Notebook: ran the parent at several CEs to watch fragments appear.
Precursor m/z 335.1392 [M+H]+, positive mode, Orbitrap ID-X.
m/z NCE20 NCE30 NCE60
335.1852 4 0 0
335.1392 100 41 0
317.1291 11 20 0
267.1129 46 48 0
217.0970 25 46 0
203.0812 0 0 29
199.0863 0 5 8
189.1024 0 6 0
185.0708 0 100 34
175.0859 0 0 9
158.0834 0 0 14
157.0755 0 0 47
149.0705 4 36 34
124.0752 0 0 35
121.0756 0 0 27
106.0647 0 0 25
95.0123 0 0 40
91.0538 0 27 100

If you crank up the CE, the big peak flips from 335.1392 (C20H19N2O3+) to 91.0538 (C7H7+).
Write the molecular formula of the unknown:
C20H18N2O3
Can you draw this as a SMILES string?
Cc1ccc(NC(=O)c2ccco2)cc1NC(=O)Cc1ccccc1
